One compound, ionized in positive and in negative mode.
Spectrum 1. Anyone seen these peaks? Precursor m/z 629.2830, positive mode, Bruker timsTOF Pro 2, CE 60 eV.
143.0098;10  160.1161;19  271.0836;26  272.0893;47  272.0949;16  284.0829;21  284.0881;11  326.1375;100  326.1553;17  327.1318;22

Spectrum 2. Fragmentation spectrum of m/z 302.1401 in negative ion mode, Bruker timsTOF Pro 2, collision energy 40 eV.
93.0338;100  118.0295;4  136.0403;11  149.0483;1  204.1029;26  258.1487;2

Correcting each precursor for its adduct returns 303.1469 from 629.2830 as [2M+Na]+, 303.1474 from 302.1401 as [M-H]-.
formula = C17H21NO4
fragments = from the [2M+Na]+ precursor, 326.1375 C17H21NNaO4+, 284.0881 C14H15NNaO4+, 272.0893 C13H15NNaO4+, 143.0098 C7H4NaO2+
smiles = C(=O)(c1ccccc1OCC1CC1)N1CCC(C)(C(=O)O)C1
